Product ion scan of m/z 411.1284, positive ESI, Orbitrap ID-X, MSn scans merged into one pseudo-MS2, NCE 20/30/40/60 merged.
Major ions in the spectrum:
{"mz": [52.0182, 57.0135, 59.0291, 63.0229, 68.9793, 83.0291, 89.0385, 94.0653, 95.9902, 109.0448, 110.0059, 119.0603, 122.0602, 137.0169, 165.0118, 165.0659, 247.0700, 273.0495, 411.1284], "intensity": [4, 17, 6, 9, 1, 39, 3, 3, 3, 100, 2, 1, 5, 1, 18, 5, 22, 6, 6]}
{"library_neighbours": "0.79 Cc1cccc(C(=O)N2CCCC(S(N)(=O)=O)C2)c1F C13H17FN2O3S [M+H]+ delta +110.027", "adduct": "[M+H]+", "candidate_formulas": "C21H19FN4O2S (-0.4 ppm), C14H21F6N2O3P (+4.2 ppm), C12H18F3N8O3P (+4.8 ppm), C20H24ClFN2O2S (-4.8 ppm); 102 CHNOPSFCl formulas within 5 ppm", "formula": "C21H19FN4O2S", "fragments": "273.0495 C14H10FN2OS+, 247.0700 C13H12FN2S+, 165.0659 C8H9N2O2+, 165.0118 C7H5N2OS+, 122.0602 C7H8NO+, 109.0448 C7H6F+, 89.0385 C7H5+, 52.0182 C3H2N+", "diagnostic_ions": "109.0448 = fluorobenzyl", "smiles": "Cc1nn(Cc2ccc(F)cc2)c2sc(C(=O)NCCc3ccc(=O)[nH]c3)cc12"}
